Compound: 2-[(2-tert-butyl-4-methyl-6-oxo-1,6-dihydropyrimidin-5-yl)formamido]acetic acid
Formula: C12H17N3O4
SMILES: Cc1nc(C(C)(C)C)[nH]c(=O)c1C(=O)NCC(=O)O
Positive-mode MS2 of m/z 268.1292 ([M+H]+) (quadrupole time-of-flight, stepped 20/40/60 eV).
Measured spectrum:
# > 30 %
193.0979 [C10H13N2O2+]
# 5–30 %
84.0808	110.0242	222.1239 [C11H16N3O2+]	268.1292 [C12H18N3O4+]
# ≤ 5 %
125.1082 [C7H13N2+]	211.1085
